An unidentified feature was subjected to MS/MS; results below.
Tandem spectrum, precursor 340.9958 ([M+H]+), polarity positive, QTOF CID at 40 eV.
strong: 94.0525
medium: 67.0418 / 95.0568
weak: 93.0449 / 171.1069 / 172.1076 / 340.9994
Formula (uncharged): C13H13BrN2O2S. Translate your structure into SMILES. Cc1cc(C)c(S(=O)(=O)Nc2cccnc2)cc1Br.
